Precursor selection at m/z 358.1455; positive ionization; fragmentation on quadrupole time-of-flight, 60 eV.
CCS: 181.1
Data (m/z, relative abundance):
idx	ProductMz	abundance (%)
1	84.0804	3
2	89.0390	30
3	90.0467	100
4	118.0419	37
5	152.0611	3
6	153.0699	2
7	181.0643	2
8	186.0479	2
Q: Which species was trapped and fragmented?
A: [M+H]+
Q: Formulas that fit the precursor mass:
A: C14H26Cl2FN3O2 (-1.1 ppm), C11H22F2N5O4P (+1.3 ppm), C20H20FNO4 (+1.6 ppm), C15H30Cl2NO2P (-2.5 ppm), C16H25ClN3O2P (+2.6 ppm); 70 CHNOPSFCl formulas within 10 ppm
Q: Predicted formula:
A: C20H20FNO4
Q: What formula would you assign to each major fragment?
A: 152.0611 C12H8+, 90.0467 C7H6+, 89.0390 C7H5+
Q: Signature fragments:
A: 84.0804 = tetrahydropyridinium (piperidine type)
Q: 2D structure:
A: C(=O)(O)C1CCCCN1C(=O)c1cccc(COc2cccc(F)c2)c1
